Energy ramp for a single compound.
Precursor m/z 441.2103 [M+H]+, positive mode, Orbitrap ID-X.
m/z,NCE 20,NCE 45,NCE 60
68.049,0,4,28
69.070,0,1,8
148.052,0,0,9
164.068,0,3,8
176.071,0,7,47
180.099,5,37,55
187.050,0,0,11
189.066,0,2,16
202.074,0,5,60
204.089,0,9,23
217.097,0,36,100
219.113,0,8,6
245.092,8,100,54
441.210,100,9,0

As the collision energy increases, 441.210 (C21H28F3N4O3+) gives way to 217.097 (C12H13N2O2+) as the dominant ion.
What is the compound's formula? C21H27F3N4O3
Report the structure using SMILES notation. COc1ccc(OC)c(-c2cc(C(=O)NCC3CCN(CC(F)(F)F)CC3)n(C)n2)c1
